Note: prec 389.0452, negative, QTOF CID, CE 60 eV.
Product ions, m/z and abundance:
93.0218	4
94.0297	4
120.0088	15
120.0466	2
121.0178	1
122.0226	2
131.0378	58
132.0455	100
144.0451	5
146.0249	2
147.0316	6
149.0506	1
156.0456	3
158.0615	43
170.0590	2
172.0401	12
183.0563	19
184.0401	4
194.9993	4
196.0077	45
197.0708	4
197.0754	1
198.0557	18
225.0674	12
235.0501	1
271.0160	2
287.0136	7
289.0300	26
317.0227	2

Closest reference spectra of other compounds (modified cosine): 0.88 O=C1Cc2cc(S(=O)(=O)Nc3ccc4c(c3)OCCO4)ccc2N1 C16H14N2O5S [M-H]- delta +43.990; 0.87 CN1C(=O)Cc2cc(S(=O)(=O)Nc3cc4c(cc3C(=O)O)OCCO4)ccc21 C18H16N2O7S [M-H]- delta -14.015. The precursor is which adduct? [M-H]-. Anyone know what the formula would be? C17H14N2O7S. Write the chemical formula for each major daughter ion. 196.0077 C8H6NO3S-; 132.0455 C8H6NO-; 131.0378 C8H5NO-. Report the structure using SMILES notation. O=C1Cc2cc(S(=O)(=O)Nc3cc4c(cc3C(=O)O)OCCO4)ccc2N1. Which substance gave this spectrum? 7-(2-oxo-2,3-dihydro-1H-indole-5-sulfonamido)-2,3-dihydro-1,4-benzodioxine-6-carboxylic acid.
